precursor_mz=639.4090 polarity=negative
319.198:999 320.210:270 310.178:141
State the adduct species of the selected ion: [2M-H]-. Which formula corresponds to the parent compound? C14H24N8O. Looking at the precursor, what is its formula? C28H47N16O2-. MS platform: Bruker timsTOF Pro 2. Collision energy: 40 eV. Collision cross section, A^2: 258.0.
